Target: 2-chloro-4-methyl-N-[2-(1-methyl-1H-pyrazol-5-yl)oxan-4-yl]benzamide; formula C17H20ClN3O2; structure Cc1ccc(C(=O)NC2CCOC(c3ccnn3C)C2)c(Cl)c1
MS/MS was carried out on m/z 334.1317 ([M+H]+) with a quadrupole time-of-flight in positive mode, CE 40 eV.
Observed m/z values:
153.0106 999
121.0764 302
165.1026 190
147.0919 153
135.0920 138
109.0765 114
83.0488 102
